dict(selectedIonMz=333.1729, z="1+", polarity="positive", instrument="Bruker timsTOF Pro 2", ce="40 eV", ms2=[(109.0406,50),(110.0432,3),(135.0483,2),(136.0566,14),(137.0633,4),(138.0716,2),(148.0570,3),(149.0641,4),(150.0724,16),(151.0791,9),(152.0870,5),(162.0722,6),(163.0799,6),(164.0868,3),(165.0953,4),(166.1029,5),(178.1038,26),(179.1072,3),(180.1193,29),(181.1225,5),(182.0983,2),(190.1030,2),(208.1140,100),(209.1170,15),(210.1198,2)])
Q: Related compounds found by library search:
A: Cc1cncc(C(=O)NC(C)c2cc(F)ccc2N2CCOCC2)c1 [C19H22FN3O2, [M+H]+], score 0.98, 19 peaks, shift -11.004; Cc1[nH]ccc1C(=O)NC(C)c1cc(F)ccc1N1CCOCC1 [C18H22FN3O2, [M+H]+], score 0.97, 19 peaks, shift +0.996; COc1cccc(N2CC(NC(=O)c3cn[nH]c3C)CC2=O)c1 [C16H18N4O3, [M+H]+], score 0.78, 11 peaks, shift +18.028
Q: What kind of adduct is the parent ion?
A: [M+H]+
Q: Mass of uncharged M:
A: 332.1649
Q: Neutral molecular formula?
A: C17H21FN4O2
Q: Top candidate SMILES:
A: Cc1[nH]ncc1C(=O)NC(C)c1cc(F)ccc1N1CCOCC1
